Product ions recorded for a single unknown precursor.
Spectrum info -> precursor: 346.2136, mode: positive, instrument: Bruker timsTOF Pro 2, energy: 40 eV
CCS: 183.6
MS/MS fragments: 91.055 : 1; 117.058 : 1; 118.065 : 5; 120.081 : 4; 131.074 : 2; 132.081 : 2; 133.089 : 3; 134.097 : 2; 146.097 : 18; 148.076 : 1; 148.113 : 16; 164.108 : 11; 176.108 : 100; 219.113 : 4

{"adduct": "[M+H]+", "precursor_ion": "C19H28N3O3+", "fragments": "219.113 C12H15N2O2+, 176.108 C11H14NO+, 164.108 C10H14NO+, 148.113 C10H14N+, 146.097 C10H12N+, 120.081 C8H10N+, 118.065 C8H8N+", "formula": "C19H27N3O3", "groups": "aniline nitrogen, urea, benzene ring, morpholine", "smiles": "O=C(NCc1ccccc1N1CCOCC1)NC1CCOC1C1CC1"}
